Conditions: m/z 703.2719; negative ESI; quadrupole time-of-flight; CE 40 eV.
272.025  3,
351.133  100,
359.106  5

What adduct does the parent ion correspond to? [2M-H]-
Molecular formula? C18H19F3N2O2
Elemental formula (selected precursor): C36H37F6N4O4-
